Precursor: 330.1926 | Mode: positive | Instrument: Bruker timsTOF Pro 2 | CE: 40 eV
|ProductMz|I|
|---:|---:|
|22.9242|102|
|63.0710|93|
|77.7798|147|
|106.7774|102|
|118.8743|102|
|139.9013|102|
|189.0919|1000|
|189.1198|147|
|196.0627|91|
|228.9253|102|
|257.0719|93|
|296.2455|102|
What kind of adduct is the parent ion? [M+H]+. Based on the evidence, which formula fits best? C17H23N5O2. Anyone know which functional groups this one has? methoxy; secondary amine; benzene ring; furan. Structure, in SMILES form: c12cc(OC)ccc1oc(C(C)NCc1nnnn1C(C)C)c2C.
